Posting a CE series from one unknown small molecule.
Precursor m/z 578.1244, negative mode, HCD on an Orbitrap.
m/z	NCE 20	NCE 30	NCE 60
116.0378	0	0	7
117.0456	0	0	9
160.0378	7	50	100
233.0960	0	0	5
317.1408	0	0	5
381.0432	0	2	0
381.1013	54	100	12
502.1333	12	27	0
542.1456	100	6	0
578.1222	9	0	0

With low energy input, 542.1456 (C26H23F3N5O3S-) is the prominent product ion; with high energy input, 160.0378 (C7H5F3N-) is.
adduct	[M+Cl]-
formula	C26H24F3N5O3S
smiles	NS(=O)(=O)c1ccc(-n2nc(CCCNC(=O)Nc3ccc(C(F)(F)F)cc3)cc2-c2ccccc2)cc1
name	PTUPB
